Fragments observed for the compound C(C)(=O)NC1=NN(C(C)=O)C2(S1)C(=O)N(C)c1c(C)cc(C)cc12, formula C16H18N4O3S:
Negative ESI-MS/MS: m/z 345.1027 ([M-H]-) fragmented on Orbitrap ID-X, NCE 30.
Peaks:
140.0464 (100, C5H6N3O2-), 83.0248 (58, C3H3N2O-), 98.0357 (7, C3H4N3O-), 345.1014 (5, C16H17N4O3S-)
